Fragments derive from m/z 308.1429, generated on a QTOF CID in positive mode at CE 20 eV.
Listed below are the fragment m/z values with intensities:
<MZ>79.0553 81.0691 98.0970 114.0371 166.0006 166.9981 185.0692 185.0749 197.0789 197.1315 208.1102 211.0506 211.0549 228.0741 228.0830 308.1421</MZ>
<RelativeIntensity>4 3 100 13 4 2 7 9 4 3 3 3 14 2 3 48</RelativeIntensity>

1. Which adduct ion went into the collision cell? [M+H-CH3OH]+
2. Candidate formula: C16H25N3O3S
3. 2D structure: C1CC1(CCOC)CNC(=O)Nc1cc(C(=O)NCC)sc1C
